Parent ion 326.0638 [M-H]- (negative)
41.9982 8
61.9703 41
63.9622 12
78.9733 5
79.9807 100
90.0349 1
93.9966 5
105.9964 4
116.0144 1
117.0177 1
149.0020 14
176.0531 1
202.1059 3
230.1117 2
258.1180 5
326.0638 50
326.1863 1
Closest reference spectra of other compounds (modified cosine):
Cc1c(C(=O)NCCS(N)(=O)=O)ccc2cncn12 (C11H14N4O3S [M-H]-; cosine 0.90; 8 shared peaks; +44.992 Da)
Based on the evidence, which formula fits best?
C13H17N3O3S2
MS2 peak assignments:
149.0020 C3H5N2O3S-; 79.9807 H2NO2S-; 61.9703 NOS-
Substructure-indicative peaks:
41.9982 = cyanate
Structure, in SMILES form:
Cc1ccc(C)n1-c1sccc1C(=O)NCCS(N)(=O)=O
Which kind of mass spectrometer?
Orbitrap ID-X
Collision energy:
stepped or merged NCE 20/30/60
